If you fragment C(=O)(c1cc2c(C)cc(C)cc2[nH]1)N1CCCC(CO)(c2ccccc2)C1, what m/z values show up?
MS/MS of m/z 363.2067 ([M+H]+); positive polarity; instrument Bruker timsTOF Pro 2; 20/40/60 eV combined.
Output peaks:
172.077 100
363.208 53
174.129 43
117.071 40
192.139 40
91.055 26
144.082 26
218.119 12
200.108 12
129.070 9
345.198 8
157.102 6
82.066 3
115.055 3
146.097 3
CCS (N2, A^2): 193.5
